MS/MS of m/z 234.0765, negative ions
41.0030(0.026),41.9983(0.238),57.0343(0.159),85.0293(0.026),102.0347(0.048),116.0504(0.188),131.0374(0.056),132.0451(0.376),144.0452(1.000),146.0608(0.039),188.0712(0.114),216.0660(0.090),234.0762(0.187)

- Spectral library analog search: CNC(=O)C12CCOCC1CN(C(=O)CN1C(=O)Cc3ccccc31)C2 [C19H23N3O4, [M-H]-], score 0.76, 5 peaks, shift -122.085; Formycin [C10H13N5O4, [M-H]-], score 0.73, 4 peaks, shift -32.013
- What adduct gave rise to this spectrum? [M-H]-
- Which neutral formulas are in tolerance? C7H14ClN5O2 (+0.7 ppm), C10H15F2NOS (-2.0 ppm), C7H13F4NO3 (+2.6 ppm), C13H14FNS (+2.9 ppm), C12H13NO4 (-2.9 ppm); 6 CHNOPSFCl formulas within 5 ppm
- What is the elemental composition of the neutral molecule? C12H13NO4
- Assigned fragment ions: 216.0660 C12H10NO3-; 188.0712 C11H10NO2-; 144.0452 C9H6NO-; 132.0451 C8H6NO-; 131.0374 C8H5NO-; 116.0504 C8H6N-; 57.0343 C3H5O-; 41.9983 CNO-
- Identify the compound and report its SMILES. CC(O)(CN1Cc2ccccc2C1=O)C(=O)O
- Which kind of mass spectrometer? Orbitrap ID-X, MSn scans merged into one pseudo-MS2
- Energy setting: merged NCE 20/30/40/60
